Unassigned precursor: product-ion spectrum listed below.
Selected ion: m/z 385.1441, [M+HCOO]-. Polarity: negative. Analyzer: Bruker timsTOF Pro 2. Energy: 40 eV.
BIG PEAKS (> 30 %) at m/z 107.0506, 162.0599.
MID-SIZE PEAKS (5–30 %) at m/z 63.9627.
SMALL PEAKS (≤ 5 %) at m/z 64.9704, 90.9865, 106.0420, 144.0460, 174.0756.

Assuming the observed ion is [M+HCOO]-, M is 385.1441 - 44.9982 = 340.1459 Da.
Taking C16H24N2O4S from the 57 candidates at 10 ppm (+0.6 ppm error, RDBE 6).
How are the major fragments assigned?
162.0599 C6H12NO2S-, loss of C11H13NO4
107.0506 C7H7O-, loss of C10H18N2O5S
63.9627 O2S-, loss of C17H25N2O4
Bond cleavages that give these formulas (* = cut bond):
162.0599 *N1CCC(C)S(=O)(=O)CC1
107.0506 *Oc1cccc(C)c1
It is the C16H24N2O4S compound drawn as Cc1cccc(OCCNC(=O)N2CCC(C)S(=O)(=O)CC2)c1.
